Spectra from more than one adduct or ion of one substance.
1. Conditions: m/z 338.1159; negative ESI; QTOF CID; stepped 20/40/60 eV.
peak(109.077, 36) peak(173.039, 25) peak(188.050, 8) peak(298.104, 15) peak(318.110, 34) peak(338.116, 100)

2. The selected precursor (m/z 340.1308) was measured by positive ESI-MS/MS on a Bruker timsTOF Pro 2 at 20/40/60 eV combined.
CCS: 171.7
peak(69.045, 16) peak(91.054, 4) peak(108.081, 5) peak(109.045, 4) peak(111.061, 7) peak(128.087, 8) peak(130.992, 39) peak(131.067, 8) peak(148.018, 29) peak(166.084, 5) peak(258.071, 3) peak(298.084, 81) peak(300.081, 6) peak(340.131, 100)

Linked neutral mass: 339.1232 from 338.1159 as [M-H]-, 339.1235 from 340.1308 as [M+H]+
1. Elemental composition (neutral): C13H20F3N3O2S
2. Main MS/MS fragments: from the [M+H]+ precursor, 298.084 C10H15F3N3O2S+, 131.067 C7H9F2+, 130.992 C3H3N2O2S+, 128.087 C7H11FN+, 69.045 C3H5N2+
3. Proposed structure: CC(C)n1cc(S(=O)(=O)NC2CCCCC2C(F)(F)F)cn1
